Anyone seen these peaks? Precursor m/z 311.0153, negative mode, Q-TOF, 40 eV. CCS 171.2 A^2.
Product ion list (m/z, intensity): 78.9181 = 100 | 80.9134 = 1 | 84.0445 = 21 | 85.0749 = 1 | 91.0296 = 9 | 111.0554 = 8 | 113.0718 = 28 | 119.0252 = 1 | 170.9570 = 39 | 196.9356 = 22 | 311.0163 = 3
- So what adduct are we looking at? [M-H]-
- Best-fit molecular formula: C11H13BrN4O2
- Tentative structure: c1(Br)cnccc1NC(=O)N1CCNC(=O)C1C
